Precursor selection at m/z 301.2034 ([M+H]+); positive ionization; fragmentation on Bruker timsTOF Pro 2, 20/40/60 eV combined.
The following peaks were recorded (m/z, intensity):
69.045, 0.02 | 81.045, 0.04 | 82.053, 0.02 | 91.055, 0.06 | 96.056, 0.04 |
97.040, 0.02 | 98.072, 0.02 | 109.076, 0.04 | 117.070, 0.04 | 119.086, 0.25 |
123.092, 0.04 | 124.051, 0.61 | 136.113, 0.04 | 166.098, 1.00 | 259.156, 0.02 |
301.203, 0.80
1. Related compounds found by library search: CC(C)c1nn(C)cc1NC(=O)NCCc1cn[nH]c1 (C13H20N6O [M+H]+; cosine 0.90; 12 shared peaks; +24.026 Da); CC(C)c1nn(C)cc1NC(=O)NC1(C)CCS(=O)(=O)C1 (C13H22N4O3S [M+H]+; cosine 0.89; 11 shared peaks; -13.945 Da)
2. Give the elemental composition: C17H24N4O
3. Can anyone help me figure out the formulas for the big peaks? 166.098 C8H12N3O+, 124.051 C5H6N3O+, 119.086 C9H11+
4. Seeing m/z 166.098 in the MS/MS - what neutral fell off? C9H13N
5. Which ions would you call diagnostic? 91.055 = benzyl/tropylium
6. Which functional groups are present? urea; benzene ring; pyrazole
7. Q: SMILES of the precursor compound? Cc1ccccc1CCNC(=O)Nc1cn(C)nc1C(C)C
8. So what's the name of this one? 3-[1-methyl-3-(propan-2-yl)-1H-pyrazol-4-yl]-1-[2-(2-methylphenyl)ethyl]urea
